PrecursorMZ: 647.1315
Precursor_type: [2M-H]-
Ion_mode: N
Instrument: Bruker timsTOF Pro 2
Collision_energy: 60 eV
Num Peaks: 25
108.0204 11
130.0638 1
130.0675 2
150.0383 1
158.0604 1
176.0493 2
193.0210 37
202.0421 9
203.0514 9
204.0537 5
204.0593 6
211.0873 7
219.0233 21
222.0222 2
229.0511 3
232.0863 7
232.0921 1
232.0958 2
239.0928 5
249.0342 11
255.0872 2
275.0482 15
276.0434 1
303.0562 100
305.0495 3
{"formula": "C13H13FN4O3S", "fragments": "219.0233 C10H7N2O2S-, 202.0421 C10H5FN3O-, 108.0204 C4H2N3O-", "groups": "amide, sulfonamide, benzene ring, pyrazole, aryl fluoride", "smiles": "O=C(Nc1cn[nH]c1)c1ccc(F)c(S(=O)(=O)NC2CC2)c1"}
